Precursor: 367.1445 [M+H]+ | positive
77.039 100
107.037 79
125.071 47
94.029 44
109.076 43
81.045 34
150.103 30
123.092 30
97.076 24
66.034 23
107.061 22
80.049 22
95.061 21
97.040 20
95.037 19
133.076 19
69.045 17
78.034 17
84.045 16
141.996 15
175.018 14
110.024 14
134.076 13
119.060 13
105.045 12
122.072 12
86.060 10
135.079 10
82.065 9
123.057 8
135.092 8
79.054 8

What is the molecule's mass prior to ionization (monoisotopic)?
366.1362
Provide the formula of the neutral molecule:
C16H22N4O4S
Report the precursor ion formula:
C16H23N4O4S+
Peak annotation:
150.103 C8H12N3+; 125.071 C6H9N2O+; 123.092 C7H11N2+; 109.076 C6H9N2+; 97.076 C5H9N2+; 94.029 C5H4NO+; 81.045 C4H5N2+; 66.034 C4H4N+
Anyone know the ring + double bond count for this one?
8
Annotated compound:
6-ethoxy-N-[(2R,3S)-2-(1-ethyl-1H-pyrazol-4-yl)oxolan-3-yl]pyridine-3-sulfonamide
Canonical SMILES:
CCOc1ccc(S(=O)(=O)NC2CCOC2c2cnn(CC)c2)cn1
Instrument:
Bruker timsTOF Pro 2
Energy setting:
60 eV
CCS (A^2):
191.0
